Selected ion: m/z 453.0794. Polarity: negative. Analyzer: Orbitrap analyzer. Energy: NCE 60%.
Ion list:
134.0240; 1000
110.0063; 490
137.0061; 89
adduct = [M+Cl]-
neutral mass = 418.1100
candidate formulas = C22H18N4O3S (+0.1 ppm), C17H21F3N4OS2 (-2.1 ppm), C23H11FN8 (+2.2 ppm), C10H23Cl2F3N6O4 (-2.4 ppm), C12H19N8O7P (-3.4 ppm); 115 CHNOPSFCl formulas within 5 ppm
formula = C22H18N4O3S
fragments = 137.0061 C7H5OS-, 110.0063 C5H4NS-
rdbe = 16
name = N-{4-[(5-PHENYL-1,3,4-OXADIAZOL-2-YL)METHOXY]PHENYL}-2-(PYRIDIN-4-YLSULFANYL)ACETAMIDE
smiles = O=C(CSc1ccncc1)Nc1ccc(OCc2nnc(-c3ccccc3)o2)cc1
